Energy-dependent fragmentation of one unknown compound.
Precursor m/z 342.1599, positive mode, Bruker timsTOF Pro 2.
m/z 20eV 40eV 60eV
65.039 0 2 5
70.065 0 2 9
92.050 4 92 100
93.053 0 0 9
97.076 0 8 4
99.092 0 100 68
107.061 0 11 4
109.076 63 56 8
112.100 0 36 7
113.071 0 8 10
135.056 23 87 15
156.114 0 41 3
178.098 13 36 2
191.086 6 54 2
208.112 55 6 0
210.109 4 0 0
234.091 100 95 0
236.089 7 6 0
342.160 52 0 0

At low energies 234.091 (C8H16N3O3S+) dominates the spectrum; 92.050 (C6H6N+) does so at high energies.
1. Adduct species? [M+H]+
2. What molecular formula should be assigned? C14H23N5O3S
3. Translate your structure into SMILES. CS(=O)(=O)N1CCN(CCNC(=O)NCc2ccccn2)CC1
